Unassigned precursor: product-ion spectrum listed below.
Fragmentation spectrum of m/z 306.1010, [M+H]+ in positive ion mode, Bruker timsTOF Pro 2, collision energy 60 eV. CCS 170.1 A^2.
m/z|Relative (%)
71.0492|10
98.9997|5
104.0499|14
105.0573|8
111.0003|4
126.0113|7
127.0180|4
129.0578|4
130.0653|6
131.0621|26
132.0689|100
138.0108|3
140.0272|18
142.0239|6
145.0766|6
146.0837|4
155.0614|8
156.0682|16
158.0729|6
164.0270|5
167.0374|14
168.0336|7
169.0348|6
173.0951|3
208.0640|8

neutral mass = 305.0931
precursor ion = C15H17ClN3O2+
fragments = 208.0640 C10H11ClN3+; 156.0682 C10H8N2+; 111.0003 C6H4Cl+; 71.0492 C4H7O+
formula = C15H16ClN3O2
rdbe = 9
groups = amide, benzene ring, pyrazole, aryl chloride
smiles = Cc1cc(NC(=O)C2CCCO2)n(-c2ccc(Cl)cc2)n1
name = N-[1-(4-chlorophenyl)-3-methyl-1H-pyrazol-5-yl]oxolane-2-carboxamide
